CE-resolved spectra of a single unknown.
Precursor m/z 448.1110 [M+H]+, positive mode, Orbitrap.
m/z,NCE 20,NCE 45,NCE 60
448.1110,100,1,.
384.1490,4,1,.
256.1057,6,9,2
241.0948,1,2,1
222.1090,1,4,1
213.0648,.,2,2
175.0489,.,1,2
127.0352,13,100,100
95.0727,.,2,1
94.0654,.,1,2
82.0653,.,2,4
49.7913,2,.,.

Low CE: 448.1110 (C19H19F5N3O2S+) most intense. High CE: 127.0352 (C7H5F2+) most intense.
{"fragments": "127.0352 C7H5F2+", "formula": "C19H18F5N3O2S", "smiles": "O=S(=O)(Cc1cc(F)ccc1F)N1CCC2CN(c3ccc(C(F)(F)F)cn3)CC21"}
